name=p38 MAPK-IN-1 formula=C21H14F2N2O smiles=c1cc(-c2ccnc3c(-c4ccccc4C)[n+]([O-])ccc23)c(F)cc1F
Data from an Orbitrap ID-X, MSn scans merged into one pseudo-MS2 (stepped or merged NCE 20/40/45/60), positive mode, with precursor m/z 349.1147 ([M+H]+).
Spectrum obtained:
BIG PEAKS (>30%): 331.1039 [C21H13F2N2+], 349.1144 [C21H15F2N2O+]. MID-SIZE PEAKS (5-30%): 332.1118 [C21H14F2N2+], 317.0885 [C20H11F2N2+], 310.0902 [C21H11FN2+]. SMALL PEAKS (<5%): 309.0823, 330.0965 [C21H12F2N2+], 311.0980 [C21H12FN2+], 218.0839 [C15H10N2+], 282.0717, 91.0540 [C7H7+].
